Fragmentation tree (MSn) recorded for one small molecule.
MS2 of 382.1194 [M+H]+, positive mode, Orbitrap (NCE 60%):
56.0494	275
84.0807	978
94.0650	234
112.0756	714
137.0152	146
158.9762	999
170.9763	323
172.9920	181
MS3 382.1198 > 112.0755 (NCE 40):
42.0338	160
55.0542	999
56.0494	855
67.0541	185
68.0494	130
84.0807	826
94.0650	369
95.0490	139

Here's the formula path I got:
C17H22Cl2N5O+ -(C11H12Cl2N4)-> C6H10NO+
FORMULA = C17H21Cl2N5O
SMILES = O=C(NCc1cn(CCc2cc(Cl)ccc2Cl)nn1)C1CCNCC1
